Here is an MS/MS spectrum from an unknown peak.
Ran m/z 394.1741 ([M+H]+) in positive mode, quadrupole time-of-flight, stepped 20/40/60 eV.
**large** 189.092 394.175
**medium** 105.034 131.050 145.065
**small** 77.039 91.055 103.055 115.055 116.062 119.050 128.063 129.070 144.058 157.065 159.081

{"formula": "C20H22F3N3O2", "smiles": "Cc1cc2n(n1)C(C(F)(F)F)CCN2C(=O)c1ccc(C2CCCOC2)cc1"}
